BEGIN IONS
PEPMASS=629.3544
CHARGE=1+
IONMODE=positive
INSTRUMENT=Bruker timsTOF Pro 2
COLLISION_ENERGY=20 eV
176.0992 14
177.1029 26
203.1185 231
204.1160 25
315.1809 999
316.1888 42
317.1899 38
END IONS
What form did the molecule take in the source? [2M+H]+. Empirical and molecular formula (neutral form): C17H22N4O2. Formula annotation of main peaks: 315.1809 C17H23N4O2+, 203.1185 C12H15N2O+. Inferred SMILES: C(C)(Nc1ccc2c(c1)CCN2C(C)=O)c1nc(C(C)C)no1. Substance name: 1-[5-({1-[3-(propan-2-yl)-1,2,4-oxadiazol-5-yl]ethyl}amino)-2,3-dihydro-1H-indol-1-yl]ethan-1-one.
